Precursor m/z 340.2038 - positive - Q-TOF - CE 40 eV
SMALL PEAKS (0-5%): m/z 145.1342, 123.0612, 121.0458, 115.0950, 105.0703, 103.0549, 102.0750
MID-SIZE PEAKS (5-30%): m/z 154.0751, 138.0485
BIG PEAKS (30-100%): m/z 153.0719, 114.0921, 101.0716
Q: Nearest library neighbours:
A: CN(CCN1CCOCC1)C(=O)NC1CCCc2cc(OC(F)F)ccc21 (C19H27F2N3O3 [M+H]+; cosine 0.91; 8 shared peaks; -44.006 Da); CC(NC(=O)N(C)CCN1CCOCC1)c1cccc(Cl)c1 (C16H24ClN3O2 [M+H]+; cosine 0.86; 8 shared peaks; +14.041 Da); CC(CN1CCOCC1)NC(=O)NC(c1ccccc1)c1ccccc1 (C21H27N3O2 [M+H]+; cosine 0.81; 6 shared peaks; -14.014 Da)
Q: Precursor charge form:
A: [M+H]+
Q: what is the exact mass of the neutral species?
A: 339.1958
Q: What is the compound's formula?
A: C17H26FN3O3
Q: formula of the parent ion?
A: C17H27FN3O3+
Q: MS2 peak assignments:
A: 153.0719 C9H10FO+; 114.0921 C6H12NO+; 101.0716 C4H9N2O+
Q: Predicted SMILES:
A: C(=O)(NC(C)c1ccc(OC)c(F)c1)N(C)CCN1CCOCC1
